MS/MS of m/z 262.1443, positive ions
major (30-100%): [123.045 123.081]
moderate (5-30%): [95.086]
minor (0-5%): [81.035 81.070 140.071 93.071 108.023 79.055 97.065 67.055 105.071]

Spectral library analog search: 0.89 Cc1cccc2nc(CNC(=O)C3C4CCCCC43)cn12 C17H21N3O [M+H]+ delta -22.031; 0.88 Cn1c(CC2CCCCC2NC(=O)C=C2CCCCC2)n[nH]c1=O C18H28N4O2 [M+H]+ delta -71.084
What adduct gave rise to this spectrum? [M+H-NH3]+
Formulas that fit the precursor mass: C15H22N2O3 (+1.9 ppm), C12H23FN2O4 (-2.2 ppm), C13H24F2N2S (+2.7 ppm), C13H19FN6 (-7.0 ppm); 12 CHNOPSFCl formulas within 10 ppm
Formula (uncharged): C15H22N2O3
Ion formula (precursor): C15H20NO3+
Fragment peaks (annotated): 140.071 C7H10NO2+, 123.081 C8H11O+, 123.045 C7H7O2+, 108.023 C6H4O2+, 95.086 C7H11+, 93.071 C7H9+, 81.070 C6H9+, 81.035 C5H5O+
So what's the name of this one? N-[1-(carbamoylmethyl)cyclohexyl]-2-ethylfuran-3-carboxamide
Identify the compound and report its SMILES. C(N)(=O)CC1(NC(=O)c2ccoc2CC)CCCCC1
MS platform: Bruker timsTOF Pro 2
Energy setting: 40 eV
Collision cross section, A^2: 164.8
